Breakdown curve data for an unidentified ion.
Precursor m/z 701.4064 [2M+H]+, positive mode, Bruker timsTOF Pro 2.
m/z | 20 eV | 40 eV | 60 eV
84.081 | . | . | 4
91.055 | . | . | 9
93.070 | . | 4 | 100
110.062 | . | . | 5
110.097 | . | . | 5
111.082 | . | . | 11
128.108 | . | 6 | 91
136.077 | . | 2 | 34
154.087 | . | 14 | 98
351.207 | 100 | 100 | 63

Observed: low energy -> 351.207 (C22H27N2O2+) base peak; high energy -> 93.070 (C7H9+) base peak.
FRAGMENTS	351.207 C22H27N2O2+; 154.087 C8H12NO2+; 136.077 C8H10NO+; 128.108 C7H14NO+; 111.082 C7H11O+; 93.070 C7H9+
FORMULA	C22H26N2O2
SMILES	O=C(NCCc1cccc(-c2ccccc2)c1)N1C2CCC1CC(O)C2
